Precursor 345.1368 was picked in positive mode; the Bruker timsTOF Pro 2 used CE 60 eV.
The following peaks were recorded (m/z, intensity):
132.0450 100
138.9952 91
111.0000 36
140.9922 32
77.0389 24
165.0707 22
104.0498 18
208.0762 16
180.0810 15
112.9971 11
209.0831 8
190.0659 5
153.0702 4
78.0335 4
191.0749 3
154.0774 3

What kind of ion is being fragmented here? [M+H]+
MolecularFormula: C19H21ClN2O2
Tentative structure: O=C(Nc1cccc(CNC2CCOCC2)c1)c1ccccc1Cl
